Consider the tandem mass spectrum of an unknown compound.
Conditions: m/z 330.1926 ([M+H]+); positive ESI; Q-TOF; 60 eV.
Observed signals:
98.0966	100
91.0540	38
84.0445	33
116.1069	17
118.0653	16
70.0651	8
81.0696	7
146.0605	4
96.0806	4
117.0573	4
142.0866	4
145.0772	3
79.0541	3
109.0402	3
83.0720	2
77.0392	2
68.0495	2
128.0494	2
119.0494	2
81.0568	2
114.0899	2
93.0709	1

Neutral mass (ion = [M+H]+): 330.1926 - 1.0073 = 329.1853 Da.
Accurate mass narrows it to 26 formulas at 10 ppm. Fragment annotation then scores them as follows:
C17H23N5O2 +0.5 ppm, 100%
C14H24FN5O3 -3.0 ppm, 98%
C15H28N3O3P -4.6 ppm, 98%
C15H22F3N5 +7.9 ppm, 98%
Since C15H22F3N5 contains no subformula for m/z 142.0866, and C17H23N5O2 yields C7H12NO2+, the latter is preferred.
Note: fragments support C17H23N5O2 best. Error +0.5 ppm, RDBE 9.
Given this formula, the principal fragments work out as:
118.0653 C8H8N+, loss of C9H16N4O2
116.1069 C6H14NO+, loss of C11H10N4O
98.0966 C6H12N+, loss of C11H12N4O2
91.0540 C7H7+, loss of C10H17N5O2; benzyl/tropylium
84.0445 C4H6NO+, loss of C13H18N4O
Here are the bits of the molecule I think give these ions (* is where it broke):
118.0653 *Cc1ccc(CN*)cc1
116.1069 *N1CC(C)OC(C)C1
Top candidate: 2,6-dimethyl-N-({4-[(1H-1,2,4-triazol-1-yl)methyl]phenyl}methyl)morpholine-4-carboxamide, C17H23N5O2, SMILES CC1CN(C(=O)NCc2ccc(Cn3cncn3)cc2)CC(C)O1
